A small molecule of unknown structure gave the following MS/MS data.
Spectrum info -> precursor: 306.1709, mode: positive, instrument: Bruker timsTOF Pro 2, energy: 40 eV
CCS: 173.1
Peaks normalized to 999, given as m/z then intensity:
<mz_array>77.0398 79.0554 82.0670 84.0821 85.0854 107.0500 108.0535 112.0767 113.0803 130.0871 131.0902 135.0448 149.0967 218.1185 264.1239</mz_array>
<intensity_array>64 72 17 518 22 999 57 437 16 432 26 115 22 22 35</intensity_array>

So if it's [M+H]+, the molecule itself is 306.1709 - 1.0073 = 305.1636 Da.
18 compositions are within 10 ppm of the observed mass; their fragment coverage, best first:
C17H23NO4 +3.0 ppm, 95%
C11H24N5O3P +6.4 ppm, 93%
C10H20FN7O3 +8.1 ppm, 93%
C10H23N7O2S +0.8 ppm, 92%
C12H21F2N5O2 -8.9 ppm, 90%
Candidate C17H23NO4 preferred (+3.0 ppm, RDBE 7); candidates such as C11H24N5O3P achieve the same coverage only with more heteroatom kinds.
Identify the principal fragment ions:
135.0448 C8H7O2+, loss of C9H17NO2
130.0871 C6H12NO2+, loss of C11H12O2
112.0767 C6H10NO+, loss of C11H14O3
107.0500 C7H7O+, loss of C10H17NO3
84.0821 C5H10N+, loss of C12H14O4
This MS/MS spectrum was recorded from CC(C)Oc1ccccc1CC(=O)N1CCC(C)(C(=O)O)C1, which has the formula C17H23NO4.
